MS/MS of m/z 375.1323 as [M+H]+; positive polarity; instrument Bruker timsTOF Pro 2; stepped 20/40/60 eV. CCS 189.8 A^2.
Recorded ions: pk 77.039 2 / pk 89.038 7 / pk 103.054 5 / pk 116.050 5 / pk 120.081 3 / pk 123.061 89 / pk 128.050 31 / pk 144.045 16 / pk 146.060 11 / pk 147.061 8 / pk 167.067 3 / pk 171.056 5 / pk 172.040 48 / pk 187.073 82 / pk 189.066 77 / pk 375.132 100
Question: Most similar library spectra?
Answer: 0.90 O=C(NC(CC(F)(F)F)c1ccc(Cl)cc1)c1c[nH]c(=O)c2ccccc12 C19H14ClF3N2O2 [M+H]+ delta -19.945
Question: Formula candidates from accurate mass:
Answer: C20H17F3N2O2 (+2.2 ppm), C11H24Cl2N6O4 (+3.8 ppm), C19H25Cl2FO2 (+9.2 ppm), C21H23ClO4 (-9.3 ppm), C9H21F2N8O2PS (+9.7 ppm); 119 CHNOPSFCl formulas within 10 ppm
Question: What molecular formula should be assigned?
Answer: C20H17F3N2O2
Question: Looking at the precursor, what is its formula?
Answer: C20H18F3N2O2+
Question: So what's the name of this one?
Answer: 1-oxo-N-[3,3,3-trifluoro-1-(4-methylphenyl)propyl]-1,2-dihydroisoquinoline-4-carboxamide
Question: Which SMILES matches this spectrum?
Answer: Cc1ccc(C(CC(F)(F)F)NC(=O)c2c[nH]c(=O)c3ccccc23)cc1
